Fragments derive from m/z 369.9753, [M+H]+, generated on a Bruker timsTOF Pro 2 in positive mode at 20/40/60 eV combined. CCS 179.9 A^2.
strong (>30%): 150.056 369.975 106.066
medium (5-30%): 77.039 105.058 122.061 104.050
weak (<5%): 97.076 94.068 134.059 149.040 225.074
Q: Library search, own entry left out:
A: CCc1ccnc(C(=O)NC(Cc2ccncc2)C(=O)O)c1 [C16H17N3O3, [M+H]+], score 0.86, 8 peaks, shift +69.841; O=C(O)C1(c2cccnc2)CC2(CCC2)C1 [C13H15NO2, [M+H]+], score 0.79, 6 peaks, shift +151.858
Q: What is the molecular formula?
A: C14H12BrNO4S
Q: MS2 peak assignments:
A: 150.056 C8H8NO2+; 122.061 C7H8NO+; 106.066 C7H8N+; 105.058 C7H7N+; 77.039 C6H5+
Q: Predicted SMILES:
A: C(=O)(O)c1ccc(NS(=O)(=O)c2cccc(Br)c2)c(C)c1
Q: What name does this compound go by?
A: 4-(3-bromobenzenesulfonamido)-3-methylbenzoic acid
